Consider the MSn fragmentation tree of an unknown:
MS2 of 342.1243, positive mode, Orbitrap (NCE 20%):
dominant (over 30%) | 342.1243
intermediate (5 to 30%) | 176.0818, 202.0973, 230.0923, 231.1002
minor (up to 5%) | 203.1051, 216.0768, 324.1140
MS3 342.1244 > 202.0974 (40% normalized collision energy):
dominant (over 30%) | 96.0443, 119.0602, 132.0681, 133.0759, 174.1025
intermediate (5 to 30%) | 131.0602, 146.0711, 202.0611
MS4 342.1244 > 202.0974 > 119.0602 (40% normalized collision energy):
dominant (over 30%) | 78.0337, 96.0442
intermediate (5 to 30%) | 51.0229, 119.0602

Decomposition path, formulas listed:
C18H17FN3O3+ -(C7H5FO2)-> C11H12N3O+ -(C4H5NO)-> C7H7N2+
Give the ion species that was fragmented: [M+H]+. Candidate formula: C18H16FN3O3. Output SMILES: c1(=O)c(NC(=O)C(C)Oc2ccccc2F)c(C)nc2ccccn12.
